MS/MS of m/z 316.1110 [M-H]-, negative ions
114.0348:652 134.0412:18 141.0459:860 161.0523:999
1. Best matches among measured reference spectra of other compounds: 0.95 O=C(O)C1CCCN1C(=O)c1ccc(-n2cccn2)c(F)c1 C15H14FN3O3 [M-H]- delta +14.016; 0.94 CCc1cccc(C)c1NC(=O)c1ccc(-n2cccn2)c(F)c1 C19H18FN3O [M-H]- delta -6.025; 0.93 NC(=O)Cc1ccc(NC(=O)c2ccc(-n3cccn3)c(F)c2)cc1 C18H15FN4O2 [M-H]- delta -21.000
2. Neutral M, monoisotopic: 317.1176
3. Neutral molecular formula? C16H16FN3O3
4. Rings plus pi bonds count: 10
5. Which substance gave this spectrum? 2-cyclopropyl-2-{[3-fluoro-4-(1H-pyrazol-1-yl)phenyl]formamido}propanoic acid
6. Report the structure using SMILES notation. CC(NC(=O)c1ccc(-n2cccn2)c(F)c1)(C(=O)O)C1CC1
7. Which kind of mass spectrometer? Bruker timsTOF Pro 2
8. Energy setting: 40 eV
9. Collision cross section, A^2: 178.7
